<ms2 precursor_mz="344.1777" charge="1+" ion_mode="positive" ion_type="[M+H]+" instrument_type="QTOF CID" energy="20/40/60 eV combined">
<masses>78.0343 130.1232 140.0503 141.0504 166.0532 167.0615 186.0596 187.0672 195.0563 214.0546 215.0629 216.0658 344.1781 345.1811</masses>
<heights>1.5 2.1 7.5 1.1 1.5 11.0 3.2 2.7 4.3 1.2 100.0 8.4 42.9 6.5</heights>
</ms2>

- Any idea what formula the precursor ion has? C19H23FN3O2+
- Which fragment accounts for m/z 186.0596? C11H7FN2+
- Lost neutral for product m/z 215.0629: C7H15NO
- Neutral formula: C19H22FN3O2
- How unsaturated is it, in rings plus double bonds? 10
- Inferred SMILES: CCCC1CN(C(=O)c2cccnc2Nc2ccccc2F)CCO1
- What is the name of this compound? N-(2-fluorophenyl)-3-(2-propylmorpholine-4-carbonyl)pyridin-2-amine
